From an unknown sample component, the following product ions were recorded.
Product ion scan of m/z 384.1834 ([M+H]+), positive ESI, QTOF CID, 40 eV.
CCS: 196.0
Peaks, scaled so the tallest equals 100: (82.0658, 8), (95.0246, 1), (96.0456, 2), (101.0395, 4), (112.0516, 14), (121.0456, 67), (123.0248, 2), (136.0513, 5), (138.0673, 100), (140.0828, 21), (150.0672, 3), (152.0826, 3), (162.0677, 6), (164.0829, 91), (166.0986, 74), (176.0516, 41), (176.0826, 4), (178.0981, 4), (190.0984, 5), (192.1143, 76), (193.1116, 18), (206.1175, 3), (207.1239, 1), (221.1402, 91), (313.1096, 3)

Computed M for [M+H]+: 384.1834 - 1.0073 = 383.1761
How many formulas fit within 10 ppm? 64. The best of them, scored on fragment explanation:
C20H22FN5O2 +1.0 ppm, 100%
C19H26FNO6 +4.5 ppm, 100%
C15H25N7O3S +5.6 ppm, 100%
Explained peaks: C20H22FN5O2 ties C19H26FNO6. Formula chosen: C20H22FN5O2 (+1.0 ppm, RDBE 12).
Reading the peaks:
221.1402 C11H17N4O+, loss of C9H6FNO
193.1116 C11H14FN2+, loss of C9H9N3O2
176.0516 C10H7FNO+, loss of C10H16N4O
82.0658 C5H8N+, loss of C15H15FN4O2
Possible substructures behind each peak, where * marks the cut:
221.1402 *CN1CCN(c2nccc(OCC)n2)CC1
176.0516 *Cc1ncc(-c2ccccc2F)o1
The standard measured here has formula C20H22FN5O2 and structure c1cnc(N2CCN(Cc3ncc(-c4ccccc4F)o3)CC2)nc1OCC.
